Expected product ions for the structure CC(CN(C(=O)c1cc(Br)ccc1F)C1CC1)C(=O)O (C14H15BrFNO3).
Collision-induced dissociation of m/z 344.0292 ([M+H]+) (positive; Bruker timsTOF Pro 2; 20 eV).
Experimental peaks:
strong (>30%): 200.9355 [C7H3BrFO+] 269.9931 [C11H10BrFNO+] 326.0203 [C14H14BrFNO2+]
medium (5-30%): 126.0917 [C7H12NO+] 239.9824 [C10H8BrFN+]
weak (<5%): 98.0968 [C6H12N+] 298.0261 [C13H14BrFNO+] 344.0284 [C14H16BrFNO3+]
Ion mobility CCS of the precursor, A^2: 164.8
